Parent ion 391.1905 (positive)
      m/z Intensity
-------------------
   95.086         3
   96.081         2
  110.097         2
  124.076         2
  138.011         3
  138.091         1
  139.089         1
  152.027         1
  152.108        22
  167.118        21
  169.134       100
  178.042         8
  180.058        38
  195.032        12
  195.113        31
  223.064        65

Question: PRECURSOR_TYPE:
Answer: [M+H]+
Question: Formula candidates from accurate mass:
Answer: C20H27ClN4O2 (+2.5 ppm), C18H23F5N4 (-2.7 ppm), C10H27FN8O5S (+5.9 ppm), C18H31O7P (+6.4 ppm), C17H28ClF5N2 (-7.4 ppm); 100 CHNOPSFCl formulas within 10 ppm
Question: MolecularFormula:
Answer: C20H27ClN4O2
Question: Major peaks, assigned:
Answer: 223.064 C11H12ClN2O+; 195.113 C10H15N2O2+; 195.032 C9H8ClN2O+; 180.058 C10H11ClN+; 178.042 C10H9ClN+; 169.134 C9H17N2O+; 167.118 C9H15N2O+; 152.108 C9H14NO+
Question: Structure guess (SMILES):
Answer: CN1CCC2(CCN(C(=O)NC3CCN(c4ccc(Cl)cc4)C3)CC2)C1=O
Question: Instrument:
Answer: Bruker timsTOF Pro 2
Question: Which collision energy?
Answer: 40 eV
Question: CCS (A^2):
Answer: 195.0
